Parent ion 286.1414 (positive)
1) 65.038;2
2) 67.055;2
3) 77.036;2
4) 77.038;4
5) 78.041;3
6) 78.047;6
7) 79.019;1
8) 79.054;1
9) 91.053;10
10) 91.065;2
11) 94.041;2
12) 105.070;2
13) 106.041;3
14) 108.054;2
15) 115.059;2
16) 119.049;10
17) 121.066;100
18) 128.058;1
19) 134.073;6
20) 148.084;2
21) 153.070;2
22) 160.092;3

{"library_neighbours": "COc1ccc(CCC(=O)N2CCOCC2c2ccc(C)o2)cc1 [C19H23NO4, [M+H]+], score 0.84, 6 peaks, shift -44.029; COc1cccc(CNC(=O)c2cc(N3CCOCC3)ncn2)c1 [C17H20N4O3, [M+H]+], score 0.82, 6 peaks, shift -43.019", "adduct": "[M+Na]+", "neutral_mass": "263.1521", "formula": "C15H21NO3", "diagnostic_ions": "77.038 = phenyl", "smiles": "COCC(=O)NC1(c2ccc(OC)cc2)CCCC1", "instrument": "Bruker timsTOF Pro 2", "collision_energy": "60 eV", "ccs": "168.8"}
